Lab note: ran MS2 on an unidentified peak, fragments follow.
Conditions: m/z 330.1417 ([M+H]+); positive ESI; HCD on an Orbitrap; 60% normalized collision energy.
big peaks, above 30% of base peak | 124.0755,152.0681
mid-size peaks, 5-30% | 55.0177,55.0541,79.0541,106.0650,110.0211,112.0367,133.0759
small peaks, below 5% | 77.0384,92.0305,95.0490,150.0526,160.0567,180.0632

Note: [M+H]+ assumed; M = 330.1417 - 1.0073 = 329.1344 Da.
My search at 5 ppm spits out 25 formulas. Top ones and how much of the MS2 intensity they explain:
C13H15N9O2 -1.4 ppm, 98%
C15H18F3N3O2 -2.1 ppm, 100%
C8H15F4N9O +2.6 ppm, 96%
C10H16FN9O3 -4.8 ppm, 98%
Checked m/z 160.0567 again - fits C7H8F2NO+ under C15H18F3N3O2, nothing fits under C13H15N9O2.
Given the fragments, C15H18F3N3O2 is the most plausible formula (-2.1 ppm; RDBE 7).
My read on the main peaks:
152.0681 C6H9F3N+, loss of C9H10N2O2
133.0759 C8H9N2+, loss of C7H10F3NO2
112.0367 C3H5F3N+, loss of C12H14N2O2
110.0211 C3H3F3N+, loss of C12H16N2O2
55.0177 C3H3O+, loss of C12H16F3N3O
Annotated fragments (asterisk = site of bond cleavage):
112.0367 *CN(*)CC(F)(F)F
110.0211 *CN(*)CC(F)(F)F
Compound: CCc1ccnc(C(=O)NC2CCCN(CC(F)(F)F)C2=O)c1; Formula: C15H18F3N3O2
